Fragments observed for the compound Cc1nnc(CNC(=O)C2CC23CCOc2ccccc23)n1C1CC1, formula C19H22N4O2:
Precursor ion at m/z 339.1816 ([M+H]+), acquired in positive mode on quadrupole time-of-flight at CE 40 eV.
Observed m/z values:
above 30% of base peak: 187.076 [C12H11O2+],159.081 [C11H11O+],153.114 [C7H13N4+],136.088 [C7H10N3+],124.088 [C6H10N3+]. 5-30%: 169.066 [C12H9O+],144.058,141.070 [C11H9+],131.086 [C10H11+],131.050 [C9H7O+],115.055 [C9H7+],84.056 [C3H6N3+]. below 5%: 111.067 [C4H7N4+],96.056 [C4H6N3+],91.055 [C7H7+].
